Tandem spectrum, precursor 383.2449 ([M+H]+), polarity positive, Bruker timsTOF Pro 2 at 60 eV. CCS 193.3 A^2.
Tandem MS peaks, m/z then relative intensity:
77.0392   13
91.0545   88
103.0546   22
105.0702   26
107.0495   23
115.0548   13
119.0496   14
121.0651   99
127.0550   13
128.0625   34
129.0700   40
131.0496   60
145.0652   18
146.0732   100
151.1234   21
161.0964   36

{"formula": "C22H30N4O2", "smiles": "COc1ccc(C(NC(=O)N2CCc3c(nc(C(C)C)n3C)C2)C2CC2)cc1"}
